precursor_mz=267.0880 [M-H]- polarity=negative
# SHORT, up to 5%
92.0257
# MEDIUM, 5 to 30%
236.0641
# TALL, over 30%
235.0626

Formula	C14H12N4O2
Neutral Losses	CH4O (methanol) to 235.0626
Groups	methoxy; carbamate; benzene ring; imidazole; pyrimidine
Smiles	COC(=O)Nc1c(-c2ccccc2)nc2ncccn12
Name	methyl N-{2-phenylimidazo[1,2-a]pyrimidin-3-yl}carbamate
Instrument	Bruker timsTOF Pro 2
Collision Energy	stepped 20/40/60 eV
Ccs	160.8
